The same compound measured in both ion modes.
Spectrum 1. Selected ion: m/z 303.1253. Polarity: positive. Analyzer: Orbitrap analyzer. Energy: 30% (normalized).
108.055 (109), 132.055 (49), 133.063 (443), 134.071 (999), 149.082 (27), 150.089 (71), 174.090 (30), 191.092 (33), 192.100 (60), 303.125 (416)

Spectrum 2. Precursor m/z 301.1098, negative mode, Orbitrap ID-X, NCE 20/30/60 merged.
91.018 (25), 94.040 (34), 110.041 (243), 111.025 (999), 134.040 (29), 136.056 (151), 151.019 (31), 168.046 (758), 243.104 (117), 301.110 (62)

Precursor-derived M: 302.1180 from 303.1253 as [M+H]+, 302.1171 from 301.1098 as [M-H]-.
1. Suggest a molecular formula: C15H15FN4O2
2. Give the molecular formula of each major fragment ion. from the [M+H]+ precursor, 192.100 C9H12N4O+; 150.089 C7H10N4+; 134.071 C7H8N3+; 133.063 C7H7N3+; 108.055 C5H6N3+
3. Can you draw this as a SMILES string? O=C(COc1ccc(F)cc1)NC1CN(c2cnccn2)C1
